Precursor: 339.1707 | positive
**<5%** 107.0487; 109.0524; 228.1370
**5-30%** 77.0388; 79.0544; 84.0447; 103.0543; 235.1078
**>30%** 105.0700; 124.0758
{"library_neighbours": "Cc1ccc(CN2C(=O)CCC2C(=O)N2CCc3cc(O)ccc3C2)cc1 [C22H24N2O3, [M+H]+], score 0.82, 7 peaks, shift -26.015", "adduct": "[M+H]+", "candidate_formulas": "C20H22N2O3 (+1.1 ppm), C14H28Cl2N4O (-1.8 ppm), C14H23N6O2P (+4.2 ppm), C16H18N8O (+9.1 ppm); 45 CHNOPSFCl formulas within 10 ppm", "formula": "C20H22N2O3", "smiles": "Cc1cc(OC(C)c2ccccc2)ccc1NC(=O)C1CCC(=O)N1", "instrument": "Bruker timsTOF Pro 2", "collision_energy": "20/40/60 eV combined", "ccs": "191.3"}
